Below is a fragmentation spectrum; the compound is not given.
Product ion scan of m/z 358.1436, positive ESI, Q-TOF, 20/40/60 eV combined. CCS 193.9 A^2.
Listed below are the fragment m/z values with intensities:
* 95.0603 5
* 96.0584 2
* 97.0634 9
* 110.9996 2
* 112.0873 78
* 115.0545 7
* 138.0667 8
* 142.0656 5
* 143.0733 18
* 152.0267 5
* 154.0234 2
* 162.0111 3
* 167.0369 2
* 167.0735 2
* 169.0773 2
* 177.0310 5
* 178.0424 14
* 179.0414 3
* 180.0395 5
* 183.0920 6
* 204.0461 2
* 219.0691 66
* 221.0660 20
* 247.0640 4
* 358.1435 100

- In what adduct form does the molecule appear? [M+H]+
- Formula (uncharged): C18H20ClN5O
- Resolved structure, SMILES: C(C(=O)Nc1cc(C)nn1C)c1c(C)nn(-c2ccc(Cl)cc2)c1C
- Which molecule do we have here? 2-[1-(4-chlorophenyl)-3,5-dimethyl-1H-pyrazol-4-yl]-N-(1,3-dimethyl-1H-pyrazol-5-yl)acetamide
